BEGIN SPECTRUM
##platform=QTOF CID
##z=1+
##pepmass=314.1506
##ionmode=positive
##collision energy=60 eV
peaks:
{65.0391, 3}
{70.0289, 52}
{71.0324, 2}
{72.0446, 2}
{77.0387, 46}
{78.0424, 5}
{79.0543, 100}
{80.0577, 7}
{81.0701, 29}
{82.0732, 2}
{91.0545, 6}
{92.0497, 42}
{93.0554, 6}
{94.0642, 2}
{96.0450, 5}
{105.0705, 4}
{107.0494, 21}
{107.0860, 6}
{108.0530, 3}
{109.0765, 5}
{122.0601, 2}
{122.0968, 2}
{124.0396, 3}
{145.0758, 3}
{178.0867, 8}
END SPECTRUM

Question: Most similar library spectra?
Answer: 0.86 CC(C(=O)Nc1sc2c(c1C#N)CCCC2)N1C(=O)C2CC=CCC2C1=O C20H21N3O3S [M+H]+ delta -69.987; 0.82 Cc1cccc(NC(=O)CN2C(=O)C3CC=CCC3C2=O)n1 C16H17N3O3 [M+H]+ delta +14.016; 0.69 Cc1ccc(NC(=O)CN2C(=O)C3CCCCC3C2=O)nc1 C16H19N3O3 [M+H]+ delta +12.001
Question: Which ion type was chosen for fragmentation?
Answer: [M+H]+
Question: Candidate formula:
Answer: C17H19N3O3
Question: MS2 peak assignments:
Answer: 178.0867 C10H12NO2+, 107.0494 C7H7O+, 92.0497 C6H6N+, 91.0545 C7H7+, 81.0701 C6H9+, 79.0543 C6H7+, 77.0387 C6H5+, 70.0289 C3H4NO+
Question: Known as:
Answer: 2-(1,3-dioxo-2,3,3a,4,7,7a-hexahydro-1H-isoindol-2-yl)-N-[(pyridin-2-yl)methyl]propanamide
Question: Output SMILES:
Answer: CC(C(=O)NCc1ccccn1)N1C(=O)C2CC=CCC2C1=O
